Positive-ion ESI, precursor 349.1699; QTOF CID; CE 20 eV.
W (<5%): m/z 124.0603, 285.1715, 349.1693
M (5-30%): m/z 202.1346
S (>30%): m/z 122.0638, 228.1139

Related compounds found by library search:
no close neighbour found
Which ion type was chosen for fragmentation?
[M+H]+
Possible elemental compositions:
C17H24N4O2S (+1.8 ppm), C14H22F6N2O (-2.9 ppm), C19H22F2N2O2 (-6.6 ppm); 58 CHNOPSFCl formulas within 10 ppm
Neutral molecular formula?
C17H24N4O2S
Can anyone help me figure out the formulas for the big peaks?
228.1139 C13H14N3O+, 202.1346 C12H16N3+, 122.0638 C4H12NOS+
What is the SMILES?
Cc1cc(C)cc(-n2nc(NC(=O)NC(C)CS(C)=O)cc2C)c1
